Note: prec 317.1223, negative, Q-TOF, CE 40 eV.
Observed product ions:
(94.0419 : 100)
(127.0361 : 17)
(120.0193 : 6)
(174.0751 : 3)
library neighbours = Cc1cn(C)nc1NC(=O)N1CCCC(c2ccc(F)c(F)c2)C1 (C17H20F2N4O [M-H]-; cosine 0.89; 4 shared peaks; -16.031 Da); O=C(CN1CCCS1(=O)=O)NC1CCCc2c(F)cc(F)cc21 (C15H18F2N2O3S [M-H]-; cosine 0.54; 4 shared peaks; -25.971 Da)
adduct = [M-H]-
neutral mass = 318.1292
formula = C16H16F2N4O
smiles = O=C(Nc1ccnnc1)N1CCCC(c2ccc(F)c(F)c2)C1
